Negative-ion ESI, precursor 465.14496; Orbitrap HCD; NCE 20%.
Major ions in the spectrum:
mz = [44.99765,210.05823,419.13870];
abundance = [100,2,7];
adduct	[M+HCOO]-
neutral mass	420.1467
candidate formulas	C19H24N4O5S (0.0 ppm), C22H29ClN2S2 (+1.6 ppm), C27H23ClF2 (+2.7 ppm); 92 CHNOPSFCl formulas within 5 ppm
formula	C19H24N4O5S
rdbe	10
name	N-[(2H-1,3-BENZODIOXOL-5-YL)METHYL]-1-[(1-ETHYL-1H-IMIDAZOL-4-YL)SULFONYL]PIPERIDINE-4-CARBOXAMIDE
smiles	c1(CNC(=O)C2CCN(S(=O)(=O)c3cn(CC)cn3)CC2)ccc2c(c1)OCO2
